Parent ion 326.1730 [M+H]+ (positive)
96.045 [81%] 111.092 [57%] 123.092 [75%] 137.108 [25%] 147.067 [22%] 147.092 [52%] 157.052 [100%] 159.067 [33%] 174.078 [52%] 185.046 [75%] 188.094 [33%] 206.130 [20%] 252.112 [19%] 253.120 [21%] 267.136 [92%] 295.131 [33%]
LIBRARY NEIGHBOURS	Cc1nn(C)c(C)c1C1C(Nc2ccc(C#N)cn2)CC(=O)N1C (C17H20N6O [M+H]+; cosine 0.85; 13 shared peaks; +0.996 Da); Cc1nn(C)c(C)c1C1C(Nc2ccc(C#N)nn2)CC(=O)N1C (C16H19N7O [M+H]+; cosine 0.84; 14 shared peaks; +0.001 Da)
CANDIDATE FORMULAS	C14H28ClNO5 (+0.4 ppm), C18H22F3NO (+1.2 ppm), C16H19N7O (+1.9 ppm), C14H24N5O2P (-3.2 ppm), C16H27N3S2 (+3.3 ppm); 33 CHNOPSFCl formulas within 10 ppm
FORMULA	C16H19N7O
PRECURSOR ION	C16H20N7O+
RDBE	11
SMILES	Cc1nn(C)c(C)c1C1C(Nc2cnc(C#N)cn2)CC(=O)N1C
INSTRUMENT	Bruker timsTOF Pro 2
COLLISION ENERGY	40 eV
CCS	181.9
